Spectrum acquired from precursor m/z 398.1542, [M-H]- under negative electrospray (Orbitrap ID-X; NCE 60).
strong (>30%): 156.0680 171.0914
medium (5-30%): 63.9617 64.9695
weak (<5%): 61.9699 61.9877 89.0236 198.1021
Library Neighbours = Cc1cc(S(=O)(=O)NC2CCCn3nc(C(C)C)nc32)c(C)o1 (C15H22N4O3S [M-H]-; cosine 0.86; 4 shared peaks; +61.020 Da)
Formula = C21H25N3O3S
Rdbe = 11
Groups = methoxy; sulfonamide; benzene ring; pyrazole
Smiles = C(Cc1ccc(OC)cc1)S(=O)(=O)NCCc1ccc(-c2ccnn2C)cc1
